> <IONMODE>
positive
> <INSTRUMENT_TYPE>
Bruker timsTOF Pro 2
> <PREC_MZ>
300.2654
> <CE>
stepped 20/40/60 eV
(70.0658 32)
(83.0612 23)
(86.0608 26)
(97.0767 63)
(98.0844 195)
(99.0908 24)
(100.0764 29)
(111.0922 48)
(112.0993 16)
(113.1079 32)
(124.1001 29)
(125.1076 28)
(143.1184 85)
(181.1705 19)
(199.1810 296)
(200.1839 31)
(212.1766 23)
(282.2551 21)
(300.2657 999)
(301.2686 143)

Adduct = [M+H]+
Formula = C16H33N3O2
Smiles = C(C)C(C)NC(=O)CN1CCN(CC(O)C(C)(C)C)CC1
Name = N-(butan-2-yl)-2-[4-(2-hydroxy-3,3-dimethylbutyl)piperazin-1-yl]acetamide
